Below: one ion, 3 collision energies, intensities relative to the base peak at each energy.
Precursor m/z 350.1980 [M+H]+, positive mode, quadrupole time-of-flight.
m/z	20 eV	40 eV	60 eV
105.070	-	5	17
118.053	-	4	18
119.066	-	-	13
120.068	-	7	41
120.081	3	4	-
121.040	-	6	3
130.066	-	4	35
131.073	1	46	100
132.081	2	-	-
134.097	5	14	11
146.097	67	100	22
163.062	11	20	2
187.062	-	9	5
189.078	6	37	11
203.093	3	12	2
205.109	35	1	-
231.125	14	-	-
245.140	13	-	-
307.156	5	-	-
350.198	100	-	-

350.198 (C20H24N5O+) is most intense at low collision energy but is overtaken by 131.073 (C9H9N+) at high collision energy.
Formula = C20H23N5O
Smiles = CC(C)c1noc(-c2ccnc(N3CCN(C)c4ccccc4C3)c2)n1
